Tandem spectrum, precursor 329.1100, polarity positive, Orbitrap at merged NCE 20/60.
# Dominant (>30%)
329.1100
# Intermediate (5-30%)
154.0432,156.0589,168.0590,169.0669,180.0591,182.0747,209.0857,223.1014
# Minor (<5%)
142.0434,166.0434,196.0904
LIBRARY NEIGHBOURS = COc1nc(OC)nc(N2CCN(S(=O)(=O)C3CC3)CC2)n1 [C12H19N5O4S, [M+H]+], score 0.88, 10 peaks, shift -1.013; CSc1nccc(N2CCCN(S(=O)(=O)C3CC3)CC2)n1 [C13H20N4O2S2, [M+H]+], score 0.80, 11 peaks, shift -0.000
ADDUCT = [M+H]+
NEUTRAL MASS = 328.1028
CANDIDATE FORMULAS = C13H20N4O2S2 (-0.1 ppm), C18H14F2N2O2 (+1.2 ppm), C8H12F4N8O2 (+2.4 ppm), C7H17ClF4N6O2 (-3.2 ppm); 36 CHNOPSFCl formulas within 5 ppm
FORMULA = C13H20N4O2S2
PRECURSOR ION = C13H21N4O2S2+
SMILES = CSc1nc(C)cc(N2CCN(S(=O)(=O)C3CC3)CC2)n1
